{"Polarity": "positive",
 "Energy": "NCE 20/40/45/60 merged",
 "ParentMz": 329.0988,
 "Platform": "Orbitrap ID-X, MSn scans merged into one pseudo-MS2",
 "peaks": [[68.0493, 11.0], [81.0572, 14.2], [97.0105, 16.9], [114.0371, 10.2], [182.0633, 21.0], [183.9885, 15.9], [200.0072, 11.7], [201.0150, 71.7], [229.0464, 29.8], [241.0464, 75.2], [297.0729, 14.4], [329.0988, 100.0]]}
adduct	[M+H]+
neutral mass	328.0915
precursor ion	C14H21N2O3S2+
neutral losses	CH4O (methanol) to 297.0729
formula	C14H20N2O3S2
rdbe	6
smiles	CCC(Sc1nc2c(c(=O)n1CC)SC(C)C2)C(=O)OC
